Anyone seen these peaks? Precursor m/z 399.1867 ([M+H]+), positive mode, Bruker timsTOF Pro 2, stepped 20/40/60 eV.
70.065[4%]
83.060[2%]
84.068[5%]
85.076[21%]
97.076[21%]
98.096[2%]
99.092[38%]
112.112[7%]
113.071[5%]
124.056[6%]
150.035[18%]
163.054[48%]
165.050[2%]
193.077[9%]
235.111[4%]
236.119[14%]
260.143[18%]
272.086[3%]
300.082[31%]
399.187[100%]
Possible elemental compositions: C18H27FN4O3S (+1.6 ppm), C17H31FO7S (+5.0 ppm), C16H27N6O4P (-9.3 ppm); 101 CHNOPSFCl formulas within 10 ppm. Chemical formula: C18H27FN4O3S. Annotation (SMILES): O=C(CN1CCN(S(=O)(=O)N2CCCCCC2)CC1)Nc1cccc(F)c1.
